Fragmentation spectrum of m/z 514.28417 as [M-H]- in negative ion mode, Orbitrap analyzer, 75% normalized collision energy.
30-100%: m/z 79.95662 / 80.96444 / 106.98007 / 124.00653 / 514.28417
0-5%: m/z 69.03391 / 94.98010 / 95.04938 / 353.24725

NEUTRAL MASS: 515.2917
FORMULA: C26H45NO7S
CLASS: Steroids and steroid derivatives
NP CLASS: Terpenoids / Steroids / Cholane steroids
GROUPS: amide, alcohol, sulfonic acid, steroid-type tetracycle
SMILES: CC(CCC(=O)NCCS(=O)(=O)O)C1CCC2C3C(O)CC4CC(O)CCC4(C)C3CC(O)C12C
NAME: Taurocholic acid
